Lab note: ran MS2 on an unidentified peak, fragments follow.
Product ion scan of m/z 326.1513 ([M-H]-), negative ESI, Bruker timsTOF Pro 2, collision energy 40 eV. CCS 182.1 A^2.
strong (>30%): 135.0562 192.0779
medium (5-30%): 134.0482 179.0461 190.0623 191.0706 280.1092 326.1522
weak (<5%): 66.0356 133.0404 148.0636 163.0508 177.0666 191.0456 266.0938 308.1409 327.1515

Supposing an [M-H]- ion, M works out to 326.1513 + 1.0073 = 327.1586 Da.
10 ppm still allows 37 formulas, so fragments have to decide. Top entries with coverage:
C18H21N3O3 +0.9 ppm, 97%
C11H21N9OS -1.2 ppm, 95%
C15H22FN3O4 -2.6 ppm, 99%
C12H22N7O2P +4.0 ppm, 95%
C11H18FN9O2 +5.6 ppm, 94%
Rather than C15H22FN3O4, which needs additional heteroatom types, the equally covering C18H21N3O3 is selected (+0.9 ppm, RDBE 10).
Top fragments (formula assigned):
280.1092 C16H14N3O2-, loss of C2H6O
192.0779 C9H10N3O2-, loss of C9H10O
190.0623 C9H8N3O2-, loss of C9H12O
135.0562 C7H7N2O-, loss of C11H13NO2
134.0482 C7H6N2O-, loss of C11H14NO2
Our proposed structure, CN(C(=O)c1cc(=O)[nH]c(C2CC2)n1)C(CCO)c1ccccc1, matches the formula C18H21N3O3.
